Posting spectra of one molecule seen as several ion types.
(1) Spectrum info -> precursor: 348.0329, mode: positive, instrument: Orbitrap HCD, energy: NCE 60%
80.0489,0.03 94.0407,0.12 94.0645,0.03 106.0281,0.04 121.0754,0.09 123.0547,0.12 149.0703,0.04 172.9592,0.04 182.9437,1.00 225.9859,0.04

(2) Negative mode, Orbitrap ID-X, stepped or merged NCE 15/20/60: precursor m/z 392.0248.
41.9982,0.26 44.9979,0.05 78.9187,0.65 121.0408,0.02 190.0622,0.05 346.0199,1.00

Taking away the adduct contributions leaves 347.0256 from 348.0329 as [M+H]+, 347.0266 from 392.0248 as [M+HCOO]-.
- Molecular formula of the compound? C15H14BrN3O2
- Key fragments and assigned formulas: from the [M+H]+ precursor, 225.9859 C9H9BrNO+, 182.9437 C7H4BrO+, 123.0547 C6H7N2O+, 121.0754 C7H9N2+, 106.0281 C6H4NO+
- Annotation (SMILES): O=C(NCCNC(=O)c1ccccc1Br)c1ccncc1
- Identify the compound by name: N-{2-[(2-bromobenzoyl)amino]ethyl}isonicotinamide
